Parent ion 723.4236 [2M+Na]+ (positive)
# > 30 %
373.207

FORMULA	C17H29F3N2O2
INSTRUMENT	Bruker timsTOF Pro 2
COLLISION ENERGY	stepped 20/40/60 eV
CCS	263.9
